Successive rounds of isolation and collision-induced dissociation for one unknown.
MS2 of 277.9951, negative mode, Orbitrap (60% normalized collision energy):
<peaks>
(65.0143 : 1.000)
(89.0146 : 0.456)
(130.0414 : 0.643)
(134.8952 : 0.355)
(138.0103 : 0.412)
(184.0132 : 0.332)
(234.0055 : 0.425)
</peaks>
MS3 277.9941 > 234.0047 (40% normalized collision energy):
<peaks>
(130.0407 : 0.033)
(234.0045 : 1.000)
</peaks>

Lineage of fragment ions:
C9H4ClF3N3O2- -(CO2)-> C8H4ClF3N3-
ADDUCT: [M-H]-
FORMULA: C9H5ClF3N3O2
SMILES: Cc1cc(C(F)(F)F)n2nc(C(=O)O)c(Cl)c2n1
